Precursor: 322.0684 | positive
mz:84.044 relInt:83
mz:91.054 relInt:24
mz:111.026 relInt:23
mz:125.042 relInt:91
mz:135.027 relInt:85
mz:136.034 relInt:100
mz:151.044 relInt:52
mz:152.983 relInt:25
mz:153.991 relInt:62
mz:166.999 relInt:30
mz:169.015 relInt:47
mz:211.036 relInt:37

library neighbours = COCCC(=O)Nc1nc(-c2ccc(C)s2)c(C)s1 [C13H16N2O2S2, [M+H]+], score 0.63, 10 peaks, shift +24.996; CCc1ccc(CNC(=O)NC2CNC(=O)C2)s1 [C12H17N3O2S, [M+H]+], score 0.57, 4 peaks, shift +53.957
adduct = [M+H]+
candidate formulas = C7H12F4N5O3P (-0.8 ppm), C14H15N3O2S2 (+1.7 ppm), C11H11ClF3N5O (+2.2 ppm), C14H10ClF2N5 (+5.7 ppm), C8H15ClF3N5OS (-8.3 ppm); 73 CHNOPSFCl formulas within 10 ppm
formula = C14H15N3O2S2
fragments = 211.036 C9H11N2S2+; 84.044 C4H6NO+
groups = amide; lactam; thiophene; thiazole
smiles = Cc1ccc(-c2nc(NC(=O)C3CCC(=O)N3)sc2C)s1
name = N-[5-methyl-4-(5-methylthiophen-2-yl)-1,3-thiazol-2-yl]-5-oxopyrrolidine-2-carboxamide
instrument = Bruker timsTOF Pro 2
collision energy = 60 eV
ccs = 178.5
